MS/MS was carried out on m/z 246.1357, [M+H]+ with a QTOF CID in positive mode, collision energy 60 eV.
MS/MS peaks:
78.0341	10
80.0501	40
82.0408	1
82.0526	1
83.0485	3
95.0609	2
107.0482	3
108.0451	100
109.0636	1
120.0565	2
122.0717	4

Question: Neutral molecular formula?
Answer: C12H15N5O
Question: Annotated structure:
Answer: Cn1cccc1C(=O)N1CCCC1c1ncn[nH]1
